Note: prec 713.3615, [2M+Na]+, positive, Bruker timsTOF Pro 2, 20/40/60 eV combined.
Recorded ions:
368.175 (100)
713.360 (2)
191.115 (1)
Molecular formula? C19H24FN3O2. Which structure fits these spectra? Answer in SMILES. O=C(NC1CCc2c(F)cccc21)N1CCCN(C(=O)C2CC2)CC1.
